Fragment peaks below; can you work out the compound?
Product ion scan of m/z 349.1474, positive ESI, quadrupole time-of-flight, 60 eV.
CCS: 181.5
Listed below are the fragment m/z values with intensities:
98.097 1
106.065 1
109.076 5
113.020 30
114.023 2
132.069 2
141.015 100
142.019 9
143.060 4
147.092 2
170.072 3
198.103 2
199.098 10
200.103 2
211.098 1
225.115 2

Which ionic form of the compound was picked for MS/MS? [M+H]+. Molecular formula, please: C17H18F2N4O2. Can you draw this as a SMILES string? Cc1c(C2CN(C(=O)c3c(F)cccc3F)CC2C(N)=O)cnn1C. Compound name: (3R,4S)-1-(2,6-difluorobenzoyl)-4-(1,5-dimethyl-1H-pyrazol-4-yl)pyrrolidine-3-carboxamide.
